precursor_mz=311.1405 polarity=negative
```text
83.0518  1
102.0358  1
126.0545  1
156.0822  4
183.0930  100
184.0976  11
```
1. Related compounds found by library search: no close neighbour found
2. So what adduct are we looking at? [M-H]-
3. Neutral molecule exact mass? 312.1474
4. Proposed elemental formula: C18H20N2O3
5. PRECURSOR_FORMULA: C18H19N2O3-
6. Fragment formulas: 183.0930 C12H11N2-, 156.0822 C11H10N-
7. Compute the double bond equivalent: 10
8. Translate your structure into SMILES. Cc1ccc(-c2ccncc2)cc1NC(=O)CC(C)(C)C(=O)O
9. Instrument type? Bruker timsTOF Pro 2
10. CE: 60 eV
11. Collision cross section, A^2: 180.3
